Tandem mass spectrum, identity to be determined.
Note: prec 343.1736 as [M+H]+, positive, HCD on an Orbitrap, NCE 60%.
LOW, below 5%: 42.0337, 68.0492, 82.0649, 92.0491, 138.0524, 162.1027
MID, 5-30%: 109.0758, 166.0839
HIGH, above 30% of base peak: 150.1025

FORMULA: C16H21F3N4O
SMILES: Cc1nc(NC(=O)C2CCCN(CC(F)(F)F)C2)cc(C2CC2)n1
